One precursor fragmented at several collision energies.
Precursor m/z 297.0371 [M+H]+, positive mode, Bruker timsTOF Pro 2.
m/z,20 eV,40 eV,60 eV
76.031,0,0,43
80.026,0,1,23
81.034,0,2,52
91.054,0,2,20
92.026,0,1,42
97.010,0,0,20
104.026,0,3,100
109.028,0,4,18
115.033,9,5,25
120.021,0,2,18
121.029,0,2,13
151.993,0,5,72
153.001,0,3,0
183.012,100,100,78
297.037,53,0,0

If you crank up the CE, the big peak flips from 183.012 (C8H7O3S+) to 104.026 (C7H4O+).
FRAGMENTS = 183.012 C8H7O3S+; 151.993 C7H4O2S+; 115.033 C4H7N2S+; 104.026 C7H4O+; 97.010 C5H5S+; 76.031 C6H4+
FORMULA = C12H12N2O3S2
SMILES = Cn1ccsc1=NC(=O)c1ccccc1S(C)(=O)=O
